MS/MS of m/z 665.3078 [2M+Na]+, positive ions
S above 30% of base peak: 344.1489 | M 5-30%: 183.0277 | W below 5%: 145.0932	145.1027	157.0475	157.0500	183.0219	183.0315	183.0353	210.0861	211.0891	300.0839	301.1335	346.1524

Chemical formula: C18H19N5O. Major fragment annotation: 344.1489 C18H19N5NaO+; 183.0315 C9H3N4O+; 183.0277 C7H4N4NaO+. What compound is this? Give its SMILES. CC1CC1C(NC(=O)Nc1nnc2ccccn12)c1ccccc1. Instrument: Bruker timsTOF Pro 2. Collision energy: 20/40/60 eV combined. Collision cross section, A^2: 266.9.
